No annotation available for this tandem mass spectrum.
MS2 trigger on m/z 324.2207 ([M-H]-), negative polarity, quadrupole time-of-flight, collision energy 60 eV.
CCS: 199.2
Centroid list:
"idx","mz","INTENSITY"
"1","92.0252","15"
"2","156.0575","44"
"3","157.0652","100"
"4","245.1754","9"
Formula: C19H27N5
Smiles: c1cncc(C(NC2CCN(CC3CCCC3)C2)c2ncc[nH]2)c1
